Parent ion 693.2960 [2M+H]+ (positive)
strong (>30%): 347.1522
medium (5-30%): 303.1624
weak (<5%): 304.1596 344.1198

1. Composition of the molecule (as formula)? C17H19FN4O3
2. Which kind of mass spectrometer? Bruker timsTOF Pro 2
3. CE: 40 eV
4. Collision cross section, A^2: 250.6
